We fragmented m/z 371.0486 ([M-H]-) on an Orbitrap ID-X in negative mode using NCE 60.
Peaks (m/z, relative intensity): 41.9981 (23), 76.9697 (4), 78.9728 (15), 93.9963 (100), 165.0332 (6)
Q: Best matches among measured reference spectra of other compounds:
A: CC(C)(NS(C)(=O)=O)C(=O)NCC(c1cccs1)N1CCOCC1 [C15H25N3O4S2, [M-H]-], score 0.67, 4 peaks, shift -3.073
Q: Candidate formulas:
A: C13H16N4O5S2 (-0.9 ppm), C11H10F2N8O3S (-1.6 ppm), C11H8ClF3N10 (-4.1 ppm), C17H15ClF2O5 (-4.7 ppm), C9H15ClF5N4O2P (+4.7 ppm); 91 CHNOPSFCl formulas within 5 ppm
Q: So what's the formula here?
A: C13H16N4O5S2
Q: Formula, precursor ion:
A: C13H15N4O5S2-
Q: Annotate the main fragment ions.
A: 165.0332 C4H9N2O3S-; 93.9963 CH4NO2S-; 78.9728 HNO2S-; 76.9697 CHO2S-; 41.9981 CNO-
Q: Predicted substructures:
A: amide; sulfonamide; thiophene
Q: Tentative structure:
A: c1sccc1-c1noc(CCC(=O)NCCC(=O)NS(C)(=O)=O)n1
